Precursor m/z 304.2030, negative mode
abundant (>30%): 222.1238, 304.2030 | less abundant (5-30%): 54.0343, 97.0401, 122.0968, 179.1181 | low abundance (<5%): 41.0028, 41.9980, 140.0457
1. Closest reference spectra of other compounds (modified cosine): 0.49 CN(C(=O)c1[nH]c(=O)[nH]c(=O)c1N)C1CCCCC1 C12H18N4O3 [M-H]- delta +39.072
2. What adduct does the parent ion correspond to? [M-H]-
3. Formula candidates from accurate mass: C17H27N3O2 (-0.2 ppm), C10H27N9S (-2.4 ppm), C12H28ClN7 (+2.6 ppm), C14H28FN3O3 (-3.9 ppm), C10H24FN9O (+4.9 ppm)
4. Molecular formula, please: C17H27N3O2
5. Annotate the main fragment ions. 222.1238 C11H16N3O2-, 179.1181 C10H15N2O-
6. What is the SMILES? CNc1cc(=O)n(C2CCCCC2)c(=O)n1C1CCCCC1
7. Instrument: Orbitrap ID-X
8. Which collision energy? stepped or merged NCE 20/45/60
